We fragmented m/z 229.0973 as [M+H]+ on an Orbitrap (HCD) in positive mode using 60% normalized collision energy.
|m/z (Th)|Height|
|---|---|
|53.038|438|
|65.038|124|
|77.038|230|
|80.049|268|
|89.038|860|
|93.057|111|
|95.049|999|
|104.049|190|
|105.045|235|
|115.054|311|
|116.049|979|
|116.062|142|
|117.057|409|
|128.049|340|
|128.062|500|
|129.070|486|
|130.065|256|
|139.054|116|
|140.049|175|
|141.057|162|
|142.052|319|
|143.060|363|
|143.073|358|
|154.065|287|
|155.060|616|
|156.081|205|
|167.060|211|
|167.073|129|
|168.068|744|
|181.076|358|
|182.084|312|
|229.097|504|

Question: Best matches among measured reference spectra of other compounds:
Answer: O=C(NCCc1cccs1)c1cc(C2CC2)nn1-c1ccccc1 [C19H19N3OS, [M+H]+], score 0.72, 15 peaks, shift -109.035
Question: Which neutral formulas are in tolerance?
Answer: C13H12N2O2 (+0.6 ppm), C10H16ClF3 (+3.3 ppm), C8H13ClN6 (+4.4 ppm); 8 CHNOPSFCl formulas within 5 ppm
Question: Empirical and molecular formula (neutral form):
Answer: C13H12N2O2
Question: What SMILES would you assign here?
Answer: O=C(O)c1cc(C2CC2)nn1-c1ccccc1
